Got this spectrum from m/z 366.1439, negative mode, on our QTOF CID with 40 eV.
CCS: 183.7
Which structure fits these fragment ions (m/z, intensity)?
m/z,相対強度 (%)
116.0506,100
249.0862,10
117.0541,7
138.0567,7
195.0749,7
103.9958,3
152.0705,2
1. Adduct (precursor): [M-H]-
2. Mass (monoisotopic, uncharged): 367.1508
3. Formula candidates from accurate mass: C13H26FN5O2S2 (-0.1 ppm), C18H20F3N3O2 (+1.1 ppm), C13H21ClF3N7 (+3.5 ppm), C14H25NO10 (+9.1 ppm); 76 CHNOPSFCl formulas within 10 ppm
4. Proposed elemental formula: C18H20F3N3O2
5. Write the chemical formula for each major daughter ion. 249.0862 C10H12F3N2O2-, 195.0749 C7H10F3N2O-, 138.0567 C7H8NO2-, 116.0506 C8H6N-
6. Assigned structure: O=C(NCC(F)(F)F)C1CCCN1C(=O)CCn1ccc2ccccc21
